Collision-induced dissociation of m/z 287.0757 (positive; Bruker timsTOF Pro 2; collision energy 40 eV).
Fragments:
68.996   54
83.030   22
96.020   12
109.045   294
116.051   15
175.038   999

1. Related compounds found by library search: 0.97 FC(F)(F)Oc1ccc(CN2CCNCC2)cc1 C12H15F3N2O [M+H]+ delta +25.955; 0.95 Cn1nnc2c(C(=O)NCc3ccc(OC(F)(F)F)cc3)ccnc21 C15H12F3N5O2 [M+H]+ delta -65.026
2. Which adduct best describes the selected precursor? [M+H]+
3. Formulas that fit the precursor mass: C7H15ClN4O6 (+1.4 ppm), C11H9F3N4O2 (+2.3 ppm), C11H12F2N4OS (-5.5 ppm), C7H16Cl2N6O2 (-9.6 ppm); 40 CHNOPSFCl formulas within 10 ppm
4. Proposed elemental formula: C11H9F3N4O2
5. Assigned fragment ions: 175.038 C8H6F3O+
6. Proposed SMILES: O=C(NCc1ccc(OC(F)(F)F)cc1)c1cn[nH]n1
